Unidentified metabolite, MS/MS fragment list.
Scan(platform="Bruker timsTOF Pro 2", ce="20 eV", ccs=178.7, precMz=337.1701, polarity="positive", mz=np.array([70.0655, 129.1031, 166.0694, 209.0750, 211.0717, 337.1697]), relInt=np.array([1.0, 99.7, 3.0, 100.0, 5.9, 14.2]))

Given [M+H]+, one obtains M = 337.1701 - 1.0073 = 336.1628 Da.
formula_candidates=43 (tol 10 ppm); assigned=C16H24N4O2S; error=+2.5 ppm; rdbe=7
How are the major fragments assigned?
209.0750 C10H13N2OS+, loss of C6H12N2O
129.1031 C6H13N2O+, loss of C10H12N2OS
The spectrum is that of 3-acetamido-N-[2-(4,5,6,7-tetrahydro-1,3-benzothiazol-2-yl)ethyl]pyrrolidine-1-carboxamide, C16H24N4O2S, SMILES CC(=O)NC1CCN(C(=O)NCCc2nc3c(s2)CCCC3)C1.
